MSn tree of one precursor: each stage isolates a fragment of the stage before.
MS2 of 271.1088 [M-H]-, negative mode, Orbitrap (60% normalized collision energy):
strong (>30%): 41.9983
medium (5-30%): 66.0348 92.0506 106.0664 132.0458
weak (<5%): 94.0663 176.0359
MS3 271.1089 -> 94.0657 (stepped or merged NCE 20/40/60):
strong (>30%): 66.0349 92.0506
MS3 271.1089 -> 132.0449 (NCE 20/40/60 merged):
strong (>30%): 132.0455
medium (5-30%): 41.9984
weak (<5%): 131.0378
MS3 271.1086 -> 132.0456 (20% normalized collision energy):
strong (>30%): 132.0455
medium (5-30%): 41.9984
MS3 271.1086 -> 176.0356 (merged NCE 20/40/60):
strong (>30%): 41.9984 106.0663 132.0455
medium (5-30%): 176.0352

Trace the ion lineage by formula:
C15H15N2O3- -(C9H7NO3)-> C6H8N-
C15H15N2O3- -(C7H9NO2)-> C8H6NO-
C15H15N2O3- -(C7H9NO2)-> C8H6NO-
C15H15N2O3- -(C6H9N)-> C9H6NO3-
1. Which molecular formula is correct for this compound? C15H16N2O3
2. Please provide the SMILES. Cc1ccc(C(=O)O)cc1NC(=O)C1(C#N)CCCC1
